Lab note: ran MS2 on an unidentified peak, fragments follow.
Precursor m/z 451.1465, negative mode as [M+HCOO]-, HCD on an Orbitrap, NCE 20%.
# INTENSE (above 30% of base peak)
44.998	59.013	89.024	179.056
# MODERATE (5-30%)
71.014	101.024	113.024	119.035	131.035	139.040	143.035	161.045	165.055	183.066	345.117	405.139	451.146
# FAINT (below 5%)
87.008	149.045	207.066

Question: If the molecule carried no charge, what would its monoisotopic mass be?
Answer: 406.1475
Question: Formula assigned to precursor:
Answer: C18H27O13-
Question: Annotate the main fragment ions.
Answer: 183.066 C9H11O4-; 179.056 C6H11O6-; 165.055 C9H9O3-; 161.045 C6H9O5-; 119.035 C4H7O4-; 89.024 C3H5O3-; 59.013 C2H3O2-; 44.998 CHO2-
Question: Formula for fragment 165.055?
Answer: C9H9O3-
Question: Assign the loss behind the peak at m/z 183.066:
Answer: C9H16O9
Question: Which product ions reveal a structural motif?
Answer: 113.024 = hexuronic-acid or hexose ring fragment; 59.013 = acetate or sugar cross-ring ion
Question: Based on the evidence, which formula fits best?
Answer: C17H26O11
Question: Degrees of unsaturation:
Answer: 5
Question: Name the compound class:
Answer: Prenol lipids / Terpene glycosides
Question: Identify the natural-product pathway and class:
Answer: Terpenoids; Monoterpenoids; Iridoids monoterpenoids
Question: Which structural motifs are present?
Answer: ester, alcohol, glycoside
Question: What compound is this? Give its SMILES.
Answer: CC(=O)OC1(C)CC(O)C2(O)C=COC(OC3OC(CO)C(O)C(O)C3O)C12
Question: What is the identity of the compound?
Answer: 8-O-Acetylharpagide
